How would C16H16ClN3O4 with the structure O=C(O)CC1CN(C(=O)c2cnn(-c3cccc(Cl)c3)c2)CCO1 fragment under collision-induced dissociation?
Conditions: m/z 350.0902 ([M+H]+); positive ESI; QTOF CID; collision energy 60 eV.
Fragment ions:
205.017, 100 | 111.001, 54 | 150.012, 49 | 142.053, 48 | 138.011, 26 | 178.007, 23 | 123.000, 21 | 177.022, 13 | 149.016, 12 | 162.011, 10 | 141.045, 10 | 163.006, 8
CCS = 179.4
